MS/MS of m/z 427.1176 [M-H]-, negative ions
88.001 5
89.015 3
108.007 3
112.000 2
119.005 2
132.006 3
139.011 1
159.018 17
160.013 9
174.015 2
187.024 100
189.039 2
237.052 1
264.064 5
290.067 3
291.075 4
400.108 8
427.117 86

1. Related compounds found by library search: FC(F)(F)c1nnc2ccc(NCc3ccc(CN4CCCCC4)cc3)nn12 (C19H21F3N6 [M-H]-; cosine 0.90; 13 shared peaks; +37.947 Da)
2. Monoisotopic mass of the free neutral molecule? 428.1242
3. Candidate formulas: C12H23ClFN8O4P (-0.9 ppm), C17H19F3N6O2S (+1.5 ppm), C22H19ClF2N4O (+7.8 ppm); 253 CHNOPSFCl formulas within 10 ppm
4. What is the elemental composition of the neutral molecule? C17H19F3N6O2S
5. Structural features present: sulfonamide; benzene ring; trifluoromethyl
6. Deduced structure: CCN(CC)S(=O)(=O)c1ccc(CNc2ccc3nnc(C(F)(F)F)n3n2)cc1
7. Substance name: N,N-diethyl-4-({[3-(trifluoromethyl)-[1,2,4]triazolo[4,3-b]pyridazin-6-yl]amino}methyl)benzene-1-sulfonamide
8. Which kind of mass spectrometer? Bruker timsTOF Pro 2
9. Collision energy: 20/40/60 eV combined
10. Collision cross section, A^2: 195.1
